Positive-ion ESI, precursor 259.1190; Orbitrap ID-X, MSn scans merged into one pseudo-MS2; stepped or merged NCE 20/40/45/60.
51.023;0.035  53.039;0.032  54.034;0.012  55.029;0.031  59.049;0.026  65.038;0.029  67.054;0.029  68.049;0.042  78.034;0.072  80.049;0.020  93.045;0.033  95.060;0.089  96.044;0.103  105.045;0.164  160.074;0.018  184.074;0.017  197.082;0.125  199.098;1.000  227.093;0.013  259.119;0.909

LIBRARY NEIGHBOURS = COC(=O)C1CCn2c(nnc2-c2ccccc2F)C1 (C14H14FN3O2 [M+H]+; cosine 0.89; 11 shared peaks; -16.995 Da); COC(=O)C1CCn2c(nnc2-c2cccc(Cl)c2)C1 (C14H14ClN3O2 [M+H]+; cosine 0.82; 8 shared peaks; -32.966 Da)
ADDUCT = [M+H]+
CANDIDATE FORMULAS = C13H14N4O2 (+0.2 ppm), C9H19FO7 (+0.9 ppm), C13H22OS2 (+2.0 ppm); 8 CHNOPSFCl formulas within 5 ppm
FORMULA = C13H14N4O2
NAME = methyl 3-(pyridin-3-yl)-5H,6H,7H,8H-[1,2,4]triazolo[4,3-a]pyridine-7-carboxylate
SMILES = COC(=O)C1CCn2c(nnc2-c2cccnc2)C1
